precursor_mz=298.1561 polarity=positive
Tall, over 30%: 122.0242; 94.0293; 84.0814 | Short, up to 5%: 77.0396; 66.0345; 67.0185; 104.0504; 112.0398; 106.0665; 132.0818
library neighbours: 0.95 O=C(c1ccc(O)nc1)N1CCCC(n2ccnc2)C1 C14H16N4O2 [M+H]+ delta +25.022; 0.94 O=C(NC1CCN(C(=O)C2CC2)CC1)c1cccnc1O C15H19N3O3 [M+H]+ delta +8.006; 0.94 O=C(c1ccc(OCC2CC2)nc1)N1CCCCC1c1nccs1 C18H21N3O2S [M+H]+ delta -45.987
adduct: [M+H]+
formula: C17H19N3O2
fragments: 122.0242 C6H4NO2+; 94.0293 C5H4NO+; 84.0814 C5H10N+
rdbe: 10
smiles: O=C(c1cccnc1O)N1CCCC(Nc2ccccc2)C1
instrument: Bruker timsTOF Pro 2
collision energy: 60 eV
